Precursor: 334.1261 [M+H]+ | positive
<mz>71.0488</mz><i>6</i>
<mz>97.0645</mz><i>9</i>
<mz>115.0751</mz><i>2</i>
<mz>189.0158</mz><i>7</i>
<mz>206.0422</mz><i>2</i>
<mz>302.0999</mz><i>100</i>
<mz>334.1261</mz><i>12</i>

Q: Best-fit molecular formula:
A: C15H18F3NO4
Q: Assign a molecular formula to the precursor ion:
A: C15H19F3NO4+
Q: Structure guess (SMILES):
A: COCC(NC(=O)c1ccc(OC(F)(F)F)cc1)C1CCCO1
Q: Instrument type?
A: Orbitrap ID-X
Q: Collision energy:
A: NCE 20%
